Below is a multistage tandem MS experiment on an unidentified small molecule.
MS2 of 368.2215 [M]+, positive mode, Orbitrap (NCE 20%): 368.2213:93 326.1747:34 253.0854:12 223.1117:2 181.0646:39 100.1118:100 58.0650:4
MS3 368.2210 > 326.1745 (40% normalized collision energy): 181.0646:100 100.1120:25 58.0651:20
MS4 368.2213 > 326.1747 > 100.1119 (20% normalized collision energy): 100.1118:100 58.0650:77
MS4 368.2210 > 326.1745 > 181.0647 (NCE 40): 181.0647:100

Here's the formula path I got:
C23H30NO3+ -(C3H6)-> C20H24NO3+ -(C14H10O3)-> C6H14N+
C23H30NO3+ -(C3H6)-> C20H24NO3+ -(C7H15NO2)-> C13H9O+
So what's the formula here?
C23H30NO3+
Superclass/class:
Benzopyrans / 1-benzopyrans
Can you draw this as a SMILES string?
CC(C)[N+](C)(CCOC(=O)C1c2ccccc2Oc2ccccc21)C(C)C
Name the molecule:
propantheline
